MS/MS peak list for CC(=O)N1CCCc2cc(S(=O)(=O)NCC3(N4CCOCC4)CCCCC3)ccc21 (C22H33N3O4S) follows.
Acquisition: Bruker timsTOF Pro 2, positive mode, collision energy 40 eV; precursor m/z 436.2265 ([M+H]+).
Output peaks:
{(174.092 999)|(238.054 772)|(88.076 683)|(148.076 323)|(190.087 243)|(240.052 65)|(349.158 42)|(255.080 30)|(70.065 28)|(95.086 28)|(176.104 24)}
Collision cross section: 208.3
